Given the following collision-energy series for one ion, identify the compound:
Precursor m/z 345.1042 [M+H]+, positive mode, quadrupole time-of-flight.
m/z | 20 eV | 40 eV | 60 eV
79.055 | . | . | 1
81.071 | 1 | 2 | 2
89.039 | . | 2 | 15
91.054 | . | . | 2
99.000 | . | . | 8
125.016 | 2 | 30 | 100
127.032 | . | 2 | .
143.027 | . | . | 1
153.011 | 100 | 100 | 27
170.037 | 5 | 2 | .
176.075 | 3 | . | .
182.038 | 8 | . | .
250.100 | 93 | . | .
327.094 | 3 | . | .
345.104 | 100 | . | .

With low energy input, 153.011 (C8H6ClO+) is the prominent product ion; with high energy input, 125.016 (C7H6Cl+) is.
Fragments	250.100 C14H17ClNO+, 153.011 C8H6ClO+, 125.016 C7H6Cl+, 89.039 C7H5+
Formula	C15H21ClN2O3S
Smiles	Cc1cc(Cl)cc(C(=O)NCC2CCCC2NS(C)(=O)=O)c1
